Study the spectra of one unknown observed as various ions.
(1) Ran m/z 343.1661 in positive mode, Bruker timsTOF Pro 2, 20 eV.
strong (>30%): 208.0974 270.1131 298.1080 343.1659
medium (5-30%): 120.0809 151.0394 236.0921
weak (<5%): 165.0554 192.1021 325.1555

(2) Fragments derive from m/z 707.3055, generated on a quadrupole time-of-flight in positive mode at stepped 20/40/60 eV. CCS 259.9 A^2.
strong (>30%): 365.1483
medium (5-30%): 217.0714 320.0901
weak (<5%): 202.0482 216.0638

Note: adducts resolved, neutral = 342.1588 from 343.1661 as [M+H]+, 342.1581 from 707.3055 as [2M+Na]+.
1. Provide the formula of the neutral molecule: C19H22N2O4
2. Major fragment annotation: from the [M+H]+ precursor, 298.1080 C17H16NO4+, 270.1131 C16H16NO3+, 236.0921 C12H14NO4+, 208.0974 C11H14NO3+, 151.0394 C8H7O3+
3. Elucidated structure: COc1cccc(C(=O)N(C)C)c1OCC(=O)Nc1ccc(C)cc1
4. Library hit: 3-methoxy-N,N-dimethyl-2-{[(4-methylphenyl)carbamoyl]methoxy}benzamide
